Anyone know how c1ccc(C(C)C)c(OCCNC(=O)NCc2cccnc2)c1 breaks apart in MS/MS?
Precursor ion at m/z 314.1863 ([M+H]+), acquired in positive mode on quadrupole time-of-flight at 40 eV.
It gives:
92.050  0.28, 93.058  0.13, 107.061  0.17, 109.077  0.03, 135.056  1.00, 150.067  0.02, 161.072  0.04, 178.099  0.17
